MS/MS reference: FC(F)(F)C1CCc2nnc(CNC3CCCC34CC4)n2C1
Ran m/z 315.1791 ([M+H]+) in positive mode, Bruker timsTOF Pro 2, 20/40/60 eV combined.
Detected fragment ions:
315.180 78
221.102 58
204.075 39
192.075 100
172.069 6
152.062 7
132.056 4
130.047 6
124.113 3
103.036 4
95.086 24
93.070 3
82.040 2
67.054 6
CCS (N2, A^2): 170.2
